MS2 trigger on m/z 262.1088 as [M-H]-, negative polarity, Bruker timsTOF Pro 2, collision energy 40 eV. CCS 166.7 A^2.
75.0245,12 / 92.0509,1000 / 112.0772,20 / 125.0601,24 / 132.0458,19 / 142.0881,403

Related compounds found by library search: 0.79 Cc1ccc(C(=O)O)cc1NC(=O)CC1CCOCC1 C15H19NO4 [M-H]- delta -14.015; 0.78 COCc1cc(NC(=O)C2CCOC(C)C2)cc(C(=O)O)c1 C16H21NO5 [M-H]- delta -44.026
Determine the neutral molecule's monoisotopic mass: 263.1158
Which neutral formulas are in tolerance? C14H17NO4 (+1.2 ppm), C9H17F4NO3 (+6.2 ppm), C15H18FNS (+6.4 ppm), C12H22FNS2 (-6.4 ppm), C5H16F3N7S (+7.9 ppm); 14 CHNOPSFCl formulas within 10 ppm
Based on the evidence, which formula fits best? C14H17NO4
Exercise: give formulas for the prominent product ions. 142.0881 C7H12NO2-; 92.0509 C6H6N-
Substructures: carboxylic acid; amide; benzene ring
Compound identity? 3-[3-(oxolan-3-yl)propanamido]benzoic acid
Structure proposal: O=C(CCC1CCOC1)Nc1cccc(C(=O)O)c1
